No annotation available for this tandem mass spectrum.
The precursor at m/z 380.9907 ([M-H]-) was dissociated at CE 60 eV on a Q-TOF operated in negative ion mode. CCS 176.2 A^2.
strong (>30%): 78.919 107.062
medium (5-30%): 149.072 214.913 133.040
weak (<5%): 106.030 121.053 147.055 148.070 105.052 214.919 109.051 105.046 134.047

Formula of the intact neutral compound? C15H15BrN2O3S
Give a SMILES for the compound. N(C(C)=O)c1cccc(NS(=O)(=O)c2cc(Br)ccc2C)c1
